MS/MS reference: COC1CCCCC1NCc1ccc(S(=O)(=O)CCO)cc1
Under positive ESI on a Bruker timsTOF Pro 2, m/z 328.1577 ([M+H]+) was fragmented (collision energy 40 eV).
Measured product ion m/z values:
- MAJOR, >30%: 107.049 [C7H7O+]
- MODERATE, 5-30%: 79.055 [C6H7+]; 81.070 [C6H9+]; 91.055 [C7H7+]; 296.132 [C15H22NO3S+]
- MINOR, <5%: 77.039 [C6H5+]; 113.097 [C7H13O+]; 187.136 [C13H17N+]; 199.043 [C9H11O3S+]
CCS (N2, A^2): 185.4
